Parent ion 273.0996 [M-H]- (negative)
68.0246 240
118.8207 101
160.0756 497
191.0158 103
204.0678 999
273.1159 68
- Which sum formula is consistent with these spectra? C13H14N4O3
- What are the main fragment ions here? 204.0678 C11H10NO3-, 160.0756 C10H10NO-, 68.0246 C2H2N3-
- Can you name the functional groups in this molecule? carboxylic acid, amide, benzene ring
- Compound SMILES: O=C(CCn1cncn1)NCc1cccc(C(=O)O)c1
- Instrument: Bruker timsTOF Pro 2
- Collision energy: stepped 20/40/60 eV
- CCS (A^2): 181.1
